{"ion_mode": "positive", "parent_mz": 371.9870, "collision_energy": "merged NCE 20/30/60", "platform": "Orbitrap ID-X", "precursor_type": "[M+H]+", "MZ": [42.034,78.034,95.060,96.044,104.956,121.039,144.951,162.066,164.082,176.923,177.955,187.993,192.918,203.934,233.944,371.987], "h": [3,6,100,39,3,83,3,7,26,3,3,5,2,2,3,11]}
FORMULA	C13H10ClN3O4S2
PRECURSOR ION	C13H11ClN3O4S2+
SMILES	CN1C(C(=O)Nc2ccccn2)=C(O)c2sc(Cl)cc2S1(=O)=O
NAME	Lornoxicam
